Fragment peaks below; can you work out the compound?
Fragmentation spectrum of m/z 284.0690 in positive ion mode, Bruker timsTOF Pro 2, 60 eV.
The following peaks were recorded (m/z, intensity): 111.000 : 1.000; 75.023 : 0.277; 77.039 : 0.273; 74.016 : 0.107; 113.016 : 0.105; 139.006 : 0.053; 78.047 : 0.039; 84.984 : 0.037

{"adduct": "[M+H]+", "neutral_mass": "283.0611", "precursor_ion": "C13H15ClNO4+", "fragments": "113.016 C6H6Cl+; 111.000 C6H4Cl+; 78.047 C6H6+; 77.039 C6H5+; 75.023 C6H3+; 74.016 C6H2+", "diagnostic_ions": "77.039 = phenyl", "formula": "C13H14ClNO4", "rdbe": "7", "groups": "carboxylic acid; amide; benzene ring; aryl chloride", "smiles": "C1CC1N(CC(=O)O)C(=O)COc1ccccc1Cl"}
